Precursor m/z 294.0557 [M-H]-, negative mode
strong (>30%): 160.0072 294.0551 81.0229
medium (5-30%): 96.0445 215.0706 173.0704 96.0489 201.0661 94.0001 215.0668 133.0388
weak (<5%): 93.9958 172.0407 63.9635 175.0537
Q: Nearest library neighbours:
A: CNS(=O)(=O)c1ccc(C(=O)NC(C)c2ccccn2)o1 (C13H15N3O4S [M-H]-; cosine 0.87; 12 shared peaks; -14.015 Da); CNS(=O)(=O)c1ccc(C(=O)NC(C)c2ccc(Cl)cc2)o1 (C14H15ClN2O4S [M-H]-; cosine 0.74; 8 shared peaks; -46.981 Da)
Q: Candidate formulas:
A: C12H13N3O4S (+1.0 ppm), C9H11F2N3O6 (+4.7 ppm), C6H16Cl2FN5O3 (+5.3 ppm), C7H13F4N3O3S (+5.4 ppm); 52 CHNOPSFCl formulas within 10 ppm
Q: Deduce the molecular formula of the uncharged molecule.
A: C12H13N3O4S
Q: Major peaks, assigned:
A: 201.0661 C11H9N2O2-; 173.0704 C10H9N2O-; 160.0072 C5H6NO3S-; 133.0388 C7H5N2O-; 96.0445 C5H6NO-; 93.9958 CH4NO2S-; 81.0229 C4H3NO-; 63.9635 O2S-
Q: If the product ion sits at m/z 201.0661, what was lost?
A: CH3NO2S
Q: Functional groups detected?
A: amide, sulfonamide, pyridine, furan
Q: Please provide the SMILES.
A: CNS(=O)(=O)c1ccc(C(=O)NCc2ccccn2)o1
Q: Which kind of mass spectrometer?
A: Bruker timsTOF Pro 2
Q: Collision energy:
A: 20 eV
Q: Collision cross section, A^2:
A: 172.4
